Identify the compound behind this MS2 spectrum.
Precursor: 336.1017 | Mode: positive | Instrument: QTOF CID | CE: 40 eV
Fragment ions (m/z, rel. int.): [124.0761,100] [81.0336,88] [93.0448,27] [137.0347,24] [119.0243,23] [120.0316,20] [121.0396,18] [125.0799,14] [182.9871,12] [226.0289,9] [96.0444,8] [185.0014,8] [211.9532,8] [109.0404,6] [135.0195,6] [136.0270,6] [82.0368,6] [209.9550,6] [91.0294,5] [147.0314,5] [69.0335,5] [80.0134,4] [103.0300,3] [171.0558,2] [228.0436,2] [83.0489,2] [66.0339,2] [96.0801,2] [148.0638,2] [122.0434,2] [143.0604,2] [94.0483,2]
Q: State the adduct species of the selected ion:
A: [M+H]+
Q: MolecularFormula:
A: C15H17N3O4S
Q: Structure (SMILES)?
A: CCc1noc2ncc(S(=O)(=O)N(CC)Cc3ccoc3)cc12
